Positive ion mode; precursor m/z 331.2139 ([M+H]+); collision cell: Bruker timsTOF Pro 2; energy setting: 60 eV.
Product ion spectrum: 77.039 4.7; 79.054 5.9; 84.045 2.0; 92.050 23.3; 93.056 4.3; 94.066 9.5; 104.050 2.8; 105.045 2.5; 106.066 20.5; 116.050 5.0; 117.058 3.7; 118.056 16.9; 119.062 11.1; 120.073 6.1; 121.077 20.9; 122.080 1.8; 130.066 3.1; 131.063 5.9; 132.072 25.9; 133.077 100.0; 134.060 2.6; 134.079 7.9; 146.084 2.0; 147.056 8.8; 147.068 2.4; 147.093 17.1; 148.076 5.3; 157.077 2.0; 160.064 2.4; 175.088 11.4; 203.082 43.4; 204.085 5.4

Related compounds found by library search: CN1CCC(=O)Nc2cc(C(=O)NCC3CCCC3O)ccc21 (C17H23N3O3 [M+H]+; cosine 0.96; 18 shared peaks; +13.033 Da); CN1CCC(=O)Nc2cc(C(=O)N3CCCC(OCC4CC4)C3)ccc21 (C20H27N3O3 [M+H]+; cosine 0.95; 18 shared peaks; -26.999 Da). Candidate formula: C18H26N4O2. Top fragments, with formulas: 203.082 C11H11N2O2+; 133.077 C8H9N2+; 92.050 C6H6N+. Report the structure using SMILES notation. CCCN1CCN(C(=O)c2ccc3c(c2)NC(=O)CCN3C)CC1.
